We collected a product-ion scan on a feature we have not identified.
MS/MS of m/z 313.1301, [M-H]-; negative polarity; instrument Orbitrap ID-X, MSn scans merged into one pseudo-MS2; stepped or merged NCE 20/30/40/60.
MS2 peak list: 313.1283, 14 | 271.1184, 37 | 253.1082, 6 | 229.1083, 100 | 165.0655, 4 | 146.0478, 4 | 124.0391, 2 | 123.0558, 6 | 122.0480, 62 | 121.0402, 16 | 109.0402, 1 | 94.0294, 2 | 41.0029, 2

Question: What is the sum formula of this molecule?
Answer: C16H18N4O3
Question: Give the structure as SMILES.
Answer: CC(=O)Nc1ccc(Oc2ccc(NC(C)=O)c(N)c2)cc1N
